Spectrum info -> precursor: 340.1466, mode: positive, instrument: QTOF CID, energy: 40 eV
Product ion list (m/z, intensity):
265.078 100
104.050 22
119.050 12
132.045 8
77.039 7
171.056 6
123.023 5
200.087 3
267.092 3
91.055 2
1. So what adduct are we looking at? [M+H]+
2. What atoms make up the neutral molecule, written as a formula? C19H18FN3O2
3. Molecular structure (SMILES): CN(C)Cc1cccc(C(=O)Nc2cc(-c3ccccc3F)on2)c1
